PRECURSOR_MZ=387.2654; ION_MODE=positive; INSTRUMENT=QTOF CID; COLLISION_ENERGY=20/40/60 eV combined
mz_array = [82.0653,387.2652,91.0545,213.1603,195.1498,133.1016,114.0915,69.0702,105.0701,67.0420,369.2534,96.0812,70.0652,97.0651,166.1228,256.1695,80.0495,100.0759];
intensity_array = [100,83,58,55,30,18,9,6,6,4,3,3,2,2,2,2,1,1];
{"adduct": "[M+H]+", "candidate_formulas": "C23H34N2O3 (+3.1 ppm), C13H32F2N8O3 (+4.1 ppm), C18H32F2N6O (-6.3 ppm); 29 CHNOPSFCl formulas within 10 ppm", "formula": "C23H34N2O3", "fragments": "213.1603 C11H21N2O2+; 91.0545 C7H7+; 82.0653 C5H8N+", "smiles": "C1CCC1(C)C(=O)NCC1(O)CCN(C(=O)CC(c2ccccc2)C(C)C)C1"}
